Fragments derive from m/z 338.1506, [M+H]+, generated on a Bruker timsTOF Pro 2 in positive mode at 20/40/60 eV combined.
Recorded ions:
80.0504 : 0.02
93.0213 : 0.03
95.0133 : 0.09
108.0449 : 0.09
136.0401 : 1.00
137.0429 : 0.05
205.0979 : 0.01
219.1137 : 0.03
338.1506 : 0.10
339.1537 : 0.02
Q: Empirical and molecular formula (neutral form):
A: C19H19N3O3
Q: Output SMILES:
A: COc1ccc(C(=O)N2CCCCC2c2nc3ccccc3o2)cn1
